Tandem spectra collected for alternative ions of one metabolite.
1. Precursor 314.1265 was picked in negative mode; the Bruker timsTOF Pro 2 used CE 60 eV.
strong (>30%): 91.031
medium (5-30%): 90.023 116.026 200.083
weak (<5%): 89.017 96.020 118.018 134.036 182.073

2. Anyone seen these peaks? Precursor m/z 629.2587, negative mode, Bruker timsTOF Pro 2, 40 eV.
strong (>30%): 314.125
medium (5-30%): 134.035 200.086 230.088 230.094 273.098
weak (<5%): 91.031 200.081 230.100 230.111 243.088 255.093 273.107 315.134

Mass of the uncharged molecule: 315.1338 from 314.1265 as [M-H]-; 315.1330 from 629.2587 as [2M-H]-.
Q: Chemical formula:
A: C15H17N5O3
Q: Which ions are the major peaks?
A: from the [M-H]- precursor, 200.083 C11H10N3O-; 116.026 C6H2N3-; 91.031 C5H3N2-; 90.023 C5H2N2-
Q: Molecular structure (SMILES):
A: Cc1noc(C(NC(=O)c2cc(C#N)c[nH]2)C2CCOCC2)n1
